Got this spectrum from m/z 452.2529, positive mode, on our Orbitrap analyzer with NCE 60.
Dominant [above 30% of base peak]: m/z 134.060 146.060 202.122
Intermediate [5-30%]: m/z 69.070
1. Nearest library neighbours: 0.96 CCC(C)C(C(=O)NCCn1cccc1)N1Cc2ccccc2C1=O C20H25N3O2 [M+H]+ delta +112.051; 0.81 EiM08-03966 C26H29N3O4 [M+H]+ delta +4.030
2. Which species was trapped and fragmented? [M+H]+
3. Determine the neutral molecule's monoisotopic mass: 451.2471
4. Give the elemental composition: C26H33N3O4
5. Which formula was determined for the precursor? C26H34N3O4+
6. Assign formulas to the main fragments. 202.122 C13H16NO+; 146.060 C9H8NO+; 134.060 C8H8NO+
7. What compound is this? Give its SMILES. CCC(C)C(C(=O)Nc1cccc(OCCN2CCOCC2)c1)N1Cc2ccccc2C1=O
